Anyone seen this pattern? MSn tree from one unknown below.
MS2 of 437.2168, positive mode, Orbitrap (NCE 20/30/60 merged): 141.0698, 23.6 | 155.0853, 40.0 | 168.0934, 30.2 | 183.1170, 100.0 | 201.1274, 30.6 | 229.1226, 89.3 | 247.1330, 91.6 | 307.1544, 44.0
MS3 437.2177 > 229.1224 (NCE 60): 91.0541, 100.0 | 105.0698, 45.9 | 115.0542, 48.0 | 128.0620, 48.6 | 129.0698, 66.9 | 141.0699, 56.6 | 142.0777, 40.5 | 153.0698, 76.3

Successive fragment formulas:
C23H33O8+ -(C8H16O6)-> C15H17O2+
How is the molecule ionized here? [M+H]+
Give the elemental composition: C23H32O8
Which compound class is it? Prenol lipids / Terpene lactones
What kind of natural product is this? Terpenoids; Sesquiterpenoids
Elucidated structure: C(=O)(OCC1=C(C(C)CCCOC(C)=O)C(OC(C)=O)C2C(=C)C(=O)OC2C1)C(C)C
Which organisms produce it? Eriophyllum lanatum
